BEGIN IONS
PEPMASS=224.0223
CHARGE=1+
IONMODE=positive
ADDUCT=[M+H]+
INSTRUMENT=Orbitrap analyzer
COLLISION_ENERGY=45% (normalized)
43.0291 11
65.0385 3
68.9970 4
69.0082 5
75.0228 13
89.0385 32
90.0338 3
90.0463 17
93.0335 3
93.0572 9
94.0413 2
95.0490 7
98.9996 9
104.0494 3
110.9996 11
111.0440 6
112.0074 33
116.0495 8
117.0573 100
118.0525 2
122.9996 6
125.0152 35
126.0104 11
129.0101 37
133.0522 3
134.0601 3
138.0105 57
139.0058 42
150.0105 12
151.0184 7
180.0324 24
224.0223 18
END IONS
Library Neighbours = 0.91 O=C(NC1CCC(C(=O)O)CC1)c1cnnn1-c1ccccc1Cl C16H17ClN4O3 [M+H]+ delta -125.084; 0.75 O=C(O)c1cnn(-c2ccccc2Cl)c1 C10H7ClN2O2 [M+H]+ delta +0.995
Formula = C9H6ClN3O2
Precursor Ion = C9H7ClN3O2+
Neutral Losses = CO2 (carbon dioxide) to 180.0324
Smiles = c1cccc(-n2nncc2C(=O)O)c1Cl
